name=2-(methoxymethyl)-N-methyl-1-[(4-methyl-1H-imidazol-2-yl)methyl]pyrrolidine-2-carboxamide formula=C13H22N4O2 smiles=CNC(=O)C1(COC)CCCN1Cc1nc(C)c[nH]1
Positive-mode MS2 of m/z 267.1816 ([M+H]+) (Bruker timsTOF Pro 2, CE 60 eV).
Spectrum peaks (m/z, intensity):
114.0918 | 84; 110.0602 | 4; 95.0604 | 67; 86.0595 | 9; 85.0645 | 12; 84.0805 | 8; 82.0653 | 100; 80.0494 | 12; 70.0652 | 5; 68.0494 | 7; 67.0420 | 13
Ion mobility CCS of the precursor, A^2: 160.9
